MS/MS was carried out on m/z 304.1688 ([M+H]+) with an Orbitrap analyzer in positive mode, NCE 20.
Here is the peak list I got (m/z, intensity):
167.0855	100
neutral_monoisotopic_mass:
303.1623
Give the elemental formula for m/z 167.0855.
C13H11+
Which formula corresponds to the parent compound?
C21H21NO
Proposed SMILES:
COc1ccccc1CNC(c1ccccc1)c1ccccc1
